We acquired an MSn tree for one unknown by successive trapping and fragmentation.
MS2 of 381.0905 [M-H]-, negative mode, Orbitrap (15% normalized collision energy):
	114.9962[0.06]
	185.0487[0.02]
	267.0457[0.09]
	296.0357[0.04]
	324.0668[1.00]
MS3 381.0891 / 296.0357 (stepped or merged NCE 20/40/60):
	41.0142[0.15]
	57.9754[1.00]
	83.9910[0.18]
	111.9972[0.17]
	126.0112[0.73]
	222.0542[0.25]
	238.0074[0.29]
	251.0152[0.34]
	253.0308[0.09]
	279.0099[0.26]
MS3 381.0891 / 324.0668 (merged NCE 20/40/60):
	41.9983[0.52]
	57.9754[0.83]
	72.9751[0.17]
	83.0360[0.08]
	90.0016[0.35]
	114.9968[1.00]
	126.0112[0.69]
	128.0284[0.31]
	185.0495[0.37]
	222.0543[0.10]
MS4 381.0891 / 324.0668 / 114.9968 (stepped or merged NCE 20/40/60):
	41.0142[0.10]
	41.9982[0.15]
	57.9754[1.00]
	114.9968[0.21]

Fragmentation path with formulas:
C15H18ClN6O2S-, minus C2H3NO gives C13H15ClN5OS-, minus C10H12ClN3 gives C3H3N2OS-
{"formula": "C15H19ClN6O2S", "smiles": "CCn1c(CNc2cccc(Cl)c2)nnc1SCC(=O)NC(=O)NC"}
